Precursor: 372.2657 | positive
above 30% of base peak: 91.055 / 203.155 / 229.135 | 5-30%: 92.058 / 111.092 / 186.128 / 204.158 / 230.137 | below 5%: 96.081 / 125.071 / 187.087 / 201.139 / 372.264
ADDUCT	[M+H]+
NEUTRAL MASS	371.2573
CANDIDATE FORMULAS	C17H36F3N3S (+0.6 ppm), C21H38ClNO2 (-1.8 ppm), C22H33N3O2 (+3.1 ppm), C27H33N (-7.7 ppm), C14H32F3N7O (-9.8 ppm); 22 CHNOPSFCl formulas within 10 ppm
FORMULA	C22H33N3O2
FRAGMENTS	229.135 C14H17N2O+, 203.155 C13H19N2+, 91.055 C7H7+
NAME	rac-(3aR,6aR)-1-benzyl-N-[(4-methoxycyclohexyl)methyl]-octahydropyrrolo[3,4-b]pyrrole-5-carboxamide
SMILES	COC1CCC(CNC(=O)N2CC3CCN(Cc4ccccc4)C3C2)CC1
INSTRUMENT	Bruker timsTOF Pro 2
COLLISION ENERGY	40 eV
CCS	196.6
